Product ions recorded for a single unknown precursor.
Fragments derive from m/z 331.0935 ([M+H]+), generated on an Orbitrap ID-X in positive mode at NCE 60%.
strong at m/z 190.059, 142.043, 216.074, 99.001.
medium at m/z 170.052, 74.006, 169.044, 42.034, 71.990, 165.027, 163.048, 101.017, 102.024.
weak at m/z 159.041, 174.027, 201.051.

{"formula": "C12H13F3N6S", "smiles": "Cc1nnc(N2CCN(c3nccc(C(F)(F)F)n3)CC2)s1"}
